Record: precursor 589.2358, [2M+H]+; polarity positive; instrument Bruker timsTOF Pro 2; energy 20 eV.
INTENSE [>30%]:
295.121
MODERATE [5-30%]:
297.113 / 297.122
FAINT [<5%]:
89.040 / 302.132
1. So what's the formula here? C15H19ClN2O2
2. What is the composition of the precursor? C30H39Cl2N4O4+
3. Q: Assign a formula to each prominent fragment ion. 295.121 C15H20ClN2O2+
4. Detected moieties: amide; lactam; benzene ring; aryl chloride
5. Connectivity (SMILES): CC(C)NC(=O)C1CC(=O)N(Cc2ccccc2Cl)C1
6. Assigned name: 1-[(2-chlorophenyl)methyl]-5-oxo-N-(propan-2-yl)pyrrolidine-3-carboxamide
